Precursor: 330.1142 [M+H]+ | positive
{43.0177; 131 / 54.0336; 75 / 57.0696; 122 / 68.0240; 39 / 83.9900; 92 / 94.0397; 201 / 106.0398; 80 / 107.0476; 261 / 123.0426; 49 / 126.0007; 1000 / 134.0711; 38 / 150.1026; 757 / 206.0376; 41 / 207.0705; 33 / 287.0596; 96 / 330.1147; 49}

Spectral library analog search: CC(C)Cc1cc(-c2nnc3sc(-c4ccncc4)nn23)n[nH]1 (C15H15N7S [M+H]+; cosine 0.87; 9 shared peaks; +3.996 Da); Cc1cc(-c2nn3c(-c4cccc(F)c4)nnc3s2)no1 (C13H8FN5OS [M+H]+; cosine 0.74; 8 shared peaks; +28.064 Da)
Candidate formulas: C10H18ClF2N5O3 (+0.9 ppm), C18H16FNO4 (+1.8 ppm), C11H13F6N5 (-1.8 ppm), C11H24NO6PS (+2.2 ppm), C14H15N7OS (+3.2 ppm); 29 CHNOPSFCl formulas within 5 ppm
Which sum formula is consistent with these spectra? C14H15N7OS
Marker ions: 57.0696 = butyl cation
Functional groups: pyrazole
Compound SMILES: Cc1cc(-c2nn3c(-c4cc(CC(C)C)[nH]n4)nnc3s2)no1
MS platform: Orbitrap ID-X
Collision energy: 60% (normalized)
